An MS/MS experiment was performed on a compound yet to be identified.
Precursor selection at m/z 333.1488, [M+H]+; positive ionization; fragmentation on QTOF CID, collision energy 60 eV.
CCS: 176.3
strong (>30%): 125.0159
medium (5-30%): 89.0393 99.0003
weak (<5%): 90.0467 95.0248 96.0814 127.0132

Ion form [M+H]+; neutral M computed as 333.1488 - 1.0073 = 332.1415.
Formula: C17H21ClN4O, +3.4 ppm, RDBE 9 (one of 56 candidates at 10 ppm).
Top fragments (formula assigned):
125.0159 C7H6Cl+, loss of C10H16N4O; chlorobenzyl
95.0248 C4H3N2O+, loss of C13H19ClN2
90.0467 C7H6+, loss of C10H16ClN4O
89.0393 C7H5+, loss of C10H17ClN4O
Cleavage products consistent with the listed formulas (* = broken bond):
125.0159 *Cc1ccccc1Cl
95.0248 *C(=O)c1cc[nH]n1
90.0467 *Cc1ccccc1*
89.0393 *Cc1ccccc1*
Everything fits N-({1-[(2-chlorophenyl)methyl]piperidin-4-yl}methyl)-1H-pyrazole-3-carboxamide, C17H21ClN4O, SMILES n1[nH]ccc1C(=O)NCC1CCN(Cc2ccccc2Cl)CC1.
